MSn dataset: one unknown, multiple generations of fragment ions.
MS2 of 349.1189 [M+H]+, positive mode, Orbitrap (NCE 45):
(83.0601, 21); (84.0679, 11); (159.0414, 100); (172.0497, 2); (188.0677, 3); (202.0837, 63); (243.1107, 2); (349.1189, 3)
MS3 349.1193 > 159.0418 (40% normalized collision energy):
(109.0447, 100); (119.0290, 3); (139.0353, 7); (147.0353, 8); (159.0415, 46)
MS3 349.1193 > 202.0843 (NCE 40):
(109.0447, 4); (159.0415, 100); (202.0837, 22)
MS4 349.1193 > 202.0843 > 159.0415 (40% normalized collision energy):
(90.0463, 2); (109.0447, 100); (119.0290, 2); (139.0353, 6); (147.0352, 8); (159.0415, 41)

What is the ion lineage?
C15H20F3N2O2S+ -(C7H14N2O2S)-> C8H6F3+
C15H20F3N2O2S+ -(C5H9NO2S)-> C10H11F3N+ -(C2H5N)-> C8H6F3+
Chemical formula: C15H19F3N2O2S
Canonical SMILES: O=S(=O)(C1CC1)N1CCN(Cc2cccc(C(F)(F)F)c2)CC1
